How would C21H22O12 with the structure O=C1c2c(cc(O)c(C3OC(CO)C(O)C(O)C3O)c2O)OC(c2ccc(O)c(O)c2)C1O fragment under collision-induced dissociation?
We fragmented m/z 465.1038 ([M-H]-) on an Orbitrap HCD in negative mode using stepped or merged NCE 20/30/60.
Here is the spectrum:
abundant, > 30 %: 125.0241 / 345.0590
less abundant, 5–30 %: 123.0449 / 137.0241 / 151.0397 / 166.0268 / 167.0347 / 175.0396 / 317.0644 / 327.0487 / 375.0698
